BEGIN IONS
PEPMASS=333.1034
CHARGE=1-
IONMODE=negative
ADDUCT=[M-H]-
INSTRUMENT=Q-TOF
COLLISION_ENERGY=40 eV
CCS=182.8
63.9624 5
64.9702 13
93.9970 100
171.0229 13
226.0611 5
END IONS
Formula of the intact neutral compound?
C15H18N4O3S
Structural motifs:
amide; sulfonamide; pyridine
SMILES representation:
CCC(NC(=O)c1ccc(S(=O)(=O)NC)nc1)c1ccccn1
Putative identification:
6-(methylsulfamoyl)-N-[(1R)-1-(pyridin-2-yl)propyl]pyridine-3-carboxamide
